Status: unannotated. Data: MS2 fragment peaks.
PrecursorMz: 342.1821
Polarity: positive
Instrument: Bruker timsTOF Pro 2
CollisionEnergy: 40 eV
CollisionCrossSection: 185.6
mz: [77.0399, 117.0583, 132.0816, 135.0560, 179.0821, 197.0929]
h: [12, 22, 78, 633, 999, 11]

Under [M+H]+, neutral M equals 342.1821 - 1.0073 = 341.1748 Da.
Even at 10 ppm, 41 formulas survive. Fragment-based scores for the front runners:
C12H23N9OS +0.6 ppm, 100%
C16H24FN3O4 -0.8 ppm, 100%
C19H23N3O3 +2.6 ppm, 100%
C14H24ClN7O +5.1 ppm, 100%
Tie-break: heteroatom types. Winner C19H23N3O3 (+2.6 ppm, RDBE 10); runner-up C12H23N9OS needs more element kinds.
Going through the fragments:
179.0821 C9H11N2O2+, loss of C10H13NO
135.0560 C7H7N2O+, loss of C12H17NO2
132.0816 C9H10N+, loss of C10H14N2O3
Cleaved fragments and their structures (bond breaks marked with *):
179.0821 *C(=O)c1n[nH]c2c1CC(C)OC2C
132.0816 *N1CC(*)(c2ccccc2)C1
Final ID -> COC1(c2ccccc2)CN(C(=O)c2n[nH]c3c2CC(C)OC3C)C1 | C19H23N3O3
